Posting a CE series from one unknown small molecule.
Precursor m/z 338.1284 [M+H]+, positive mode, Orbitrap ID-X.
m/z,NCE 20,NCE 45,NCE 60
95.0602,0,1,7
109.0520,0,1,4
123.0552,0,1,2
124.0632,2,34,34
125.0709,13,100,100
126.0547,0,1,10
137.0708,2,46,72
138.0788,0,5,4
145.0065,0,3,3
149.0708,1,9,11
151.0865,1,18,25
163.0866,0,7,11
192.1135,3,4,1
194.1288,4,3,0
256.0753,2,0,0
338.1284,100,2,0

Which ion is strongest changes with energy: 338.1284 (C14H20N5O3S+) at the low end, 125.0709 (C6H9N2O+) at the high end.
- Annotated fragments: 163.0866 C9H11N2O+, 151.0865 C8H11N2O+, 149.0708 C8H9N2O+, 137.0708 C7H9N2O+, 125.0709 C6H9N2O+, 124.0632 C6H8N2O+
- So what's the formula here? C14H19N5O3S
- Write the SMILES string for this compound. COc1ccnc(N2CCN(S(=O)(=O)c3cn[nH]c3C)CC2)c1
